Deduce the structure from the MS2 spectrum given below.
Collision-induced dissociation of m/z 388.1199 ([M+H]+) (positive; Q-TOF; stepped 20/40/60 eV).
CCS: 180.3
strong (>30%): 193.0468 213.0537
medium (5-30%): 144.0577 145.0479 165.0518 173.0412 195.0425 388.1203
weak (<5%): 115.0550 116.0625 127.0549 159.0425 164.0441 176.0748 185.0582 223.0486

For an [M+H]+ ion, the uncharged species has mass 388.1199 - 1.0073 = 387.1126 Da.
Filtering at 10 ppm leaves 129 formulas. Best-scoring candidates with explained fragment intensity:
C15H21F4NO4S -0.3 ppm, 100%
C13H18FN7O4S +0.3 ppm, 100%
C13H15F6N5O2 -1.0 ppm, 100%
C16H14F5N5O +2.0 ppm, 100%
C18H20F3NO3S +2.6 ppm, 100%
Explained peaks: C18H20F3NO3S ties C13H15F6N5O2. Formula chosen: C18H20F3NO3S (+2.6 ppm, RDBE 8).
Peak-by-peak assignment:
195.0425 C11H6F3+, loss of C7H15NO3S
185.0582 C10H8F3+, loss of C8H13NO3S
176.0748 C7H14NO2S+, loss of C11H7F3O
116.0625 C9H8+, loss of C9H13F3NO3S
Product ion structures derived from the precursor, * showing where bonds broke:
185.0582 *C1CC1c1ccccc1C(F)(F)F
176.0748 *N(C1CC1)C1CCS(=O)(=O)C1
116.0625 *c1ccccc1C1CC1*
Output: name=N-cyclopropyl-N-(1,1-dioxo-1lambda6-thiolan-3-yl)-2-[2-(trifluoromethyl)phenyl]cyclopropane-1-carboxamide; formula=C18H20F3NO3S; smiles=S1(=O)(=O)CCC(N(C(=O)C2CC2c2ccccc2C(F)(F)F)C2CC2)C1
